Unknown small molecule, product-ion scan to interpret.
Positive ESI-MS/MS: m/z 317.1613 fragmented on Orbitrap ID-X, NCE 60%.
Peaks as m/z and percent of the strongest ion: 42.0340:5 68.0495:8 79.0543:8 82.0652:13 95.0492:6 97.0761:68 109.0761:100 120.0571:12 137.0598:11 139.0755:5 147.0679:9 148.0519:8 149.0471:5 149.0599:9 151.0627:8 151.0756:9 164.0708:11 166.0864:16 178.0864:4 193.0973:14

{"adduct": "[M+H]+", "precursor_ion": "C16H21N4O3+", "formula": "C16H20N4O3", "groups": "amide, methoxy, benzene ring, pyrazole", "smiles": "COc1ccc(C=NNC(=O)Cn2nc(C)cc2C)c(OC)c1"}
